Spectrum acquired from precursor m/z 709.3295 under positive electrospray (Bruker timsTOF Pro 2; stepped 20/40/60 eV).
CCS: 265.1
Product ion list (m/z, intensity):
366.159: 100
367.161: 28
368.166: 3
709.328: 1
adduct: [2M+Na]+
formula: C19H22FN3O2
